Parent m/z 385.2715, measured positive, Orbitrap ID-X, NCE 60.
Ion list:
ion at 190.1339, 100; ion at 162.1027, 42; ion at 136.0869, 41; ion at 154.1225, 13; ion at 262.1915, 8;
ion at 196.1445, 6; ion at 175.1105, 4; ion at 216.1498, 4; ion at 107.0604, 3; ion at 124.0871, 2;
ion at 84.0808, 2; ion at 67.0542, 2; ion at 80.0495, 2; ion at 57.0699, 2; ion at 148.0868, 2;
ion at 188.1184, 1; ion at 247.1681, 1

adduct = [M+H]+
neutral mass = 384.2638
candidate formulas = C21H32N6O (+1.2 ppm), C17H37FN2O6 (+1.7 ppm), C20H36F4O2 (-2.4 ppm), C13H36N8O3S (+2.9 ppm), C20H36N2O5 (+4.7 ppm); 14 CHNOPSFCl formulas within 5 ppm
formula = C21H32N6O
fragments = 262.1915 C15H24N3O+; 216.1498 C13H18N3+; 196.1445 C10H18N3O+; 190.1339 C11H16N3+; 175.1105 C10H13N3+; 162.1027 C9H12N3+; 136.0869 C7H10N3+
diagnostic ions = 84.0808 = tetrahydropyridinium (piperidine type)
name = 2-tert-butyl-N-[1-(6-ethylpyrimidin-4-yl)piperidin-3-yl]-6-(methoxymethyl)pyrimidin-4-amine
smiles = CCc1cc(N2CCCC(Nc3cc(COC)nc(C(C)(C)C)n3)C2)ncn1
